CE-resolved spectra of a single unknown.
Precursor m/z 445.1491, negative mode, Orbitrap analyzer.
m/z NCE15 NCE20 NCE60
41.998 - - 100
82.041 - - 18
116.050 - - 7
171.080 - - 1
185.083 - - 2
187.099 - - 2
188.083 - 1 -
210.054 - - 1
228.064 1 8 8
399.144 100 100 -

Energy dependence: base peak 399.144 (C21H18F3N4O-) at low CE -> 41.998 (CNO-) at high CE.
{"adduct": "[M+HCOO]-", "formula": "C21H19F3N4O", "smiles": "Cc1nc(C(NC(=O)C2CC2c2ccc(C(F)(F)F)cc2)c2ccccc2)n[nH]1"}
